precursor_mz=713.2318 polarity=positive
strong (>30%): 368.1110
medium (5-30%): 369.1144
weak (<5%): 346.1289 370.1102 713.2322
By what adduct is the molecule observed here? [2M+Na]+
What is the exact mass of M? 345.1210
Predicted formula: C16H21F2NO3S
Precursor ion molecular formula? C32H42F4N2NaO6S2+
Instrument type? Bruker timsTOF Pro 2
Collision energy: 20 eV
Collision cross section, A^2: 254.2
